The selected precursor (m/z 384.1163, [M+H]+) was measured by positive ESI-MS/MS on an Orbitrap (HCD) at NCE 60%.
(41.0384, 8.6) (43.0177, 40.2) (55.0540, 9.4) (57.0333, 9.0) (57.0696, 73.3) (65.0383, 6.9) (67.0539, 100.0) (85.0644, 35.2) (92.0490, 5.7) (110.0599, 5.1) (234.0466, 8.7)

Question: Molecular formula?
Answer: C17H16F3N3O4
Question: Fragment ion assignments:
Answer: 67.0539 C5H7+, 57.0696 C4H9+, 43.0177 C2H3O+
Question: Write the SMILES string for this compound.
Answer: O=C(O)c1cnn(-c2cccc(NC(=O)C3CCCOC3)c2)c1C(F)(F)F
